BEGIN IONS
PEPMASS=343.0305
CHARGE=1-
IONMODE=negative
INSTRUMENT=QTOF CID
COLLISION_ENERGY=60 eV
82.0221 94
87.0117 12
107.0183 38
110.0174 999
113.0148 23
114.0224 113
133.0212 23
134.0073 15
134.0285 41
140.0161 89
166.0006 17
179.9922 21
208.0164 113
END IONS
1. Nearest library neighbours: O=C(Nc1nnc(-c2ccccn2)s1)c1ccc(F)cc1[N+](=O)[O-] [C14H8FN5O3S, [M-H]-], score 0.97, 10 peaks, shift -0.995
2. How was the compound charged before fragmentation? [M-H]-
3. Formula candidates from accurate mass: C15H9FN4O3S (-0.5 ppm), C9H14ClF5N2O2S (-2.0 ppm), C22H10ClFO (-7.7 ppm), C18H5FN4O3 (+9.3 ppm); 135 CHNOPSFCl formulas within 10 ppm
4. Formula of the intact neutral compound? C15H9FN4O3S
5. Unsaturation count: 13
6. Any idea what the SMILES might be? c1cccc(-c2nnc(NC(=O)c3ccc(F)cc3[N+](=O)[O-])s2)c1
